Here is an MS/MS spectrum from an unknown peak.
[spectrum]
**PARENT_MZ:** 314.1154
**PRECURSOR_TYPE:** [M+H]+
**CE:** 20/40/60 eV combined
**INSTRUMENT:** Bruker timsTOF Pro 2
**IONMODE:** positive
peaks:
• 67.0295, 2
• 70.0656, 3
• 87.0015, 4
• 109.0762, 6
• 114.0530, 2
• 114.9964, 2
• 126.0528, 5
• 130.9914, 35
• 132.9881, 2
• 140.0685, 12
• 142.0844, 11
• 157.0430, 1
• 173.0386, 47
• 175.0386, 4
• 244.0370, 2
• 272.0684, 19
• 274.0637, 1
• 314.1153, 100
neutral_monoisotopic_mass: 313.1072
Determine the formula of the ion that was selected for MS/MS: C11H19F3N3O2S+
Q: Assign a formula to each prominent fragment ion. 272.0684 C8H13F3N3O2S+; 173.0386 C6H9N2O2S+; 142.0844 C5H11F3N+; 140.0685 C5H9F3N+; 130.9914 C3H3N2O2S+; 126.0528 C4H7F3N+; 109.0762 C6H9N2+; 87.0015 C2H3N2S+
Any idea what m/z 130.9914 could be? C3H3N2O2S+
Which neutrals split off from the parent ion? C3H6 (propene) to 272.0684
Top-ranked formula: C11H18F3N3O2S
What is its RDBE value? 3
Structural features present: sulfonamide, imidazole, trifluoromethyl
2D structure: CCN(CCC(F)(F)F)S(=O)(=O)c1cn(C(C)C)cn1
